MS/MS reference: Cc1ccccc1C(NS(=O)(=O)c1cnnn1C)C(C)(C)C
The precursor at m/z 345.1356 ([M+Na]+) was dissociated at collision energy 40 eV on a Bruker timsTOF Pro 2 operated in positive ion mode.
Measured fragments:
69.0702 / 26
109.0455 / 47
121.0688 / 47
133.0630 / 42
160.0881 / 87
184.1094 / 100
Collision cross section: 182.1
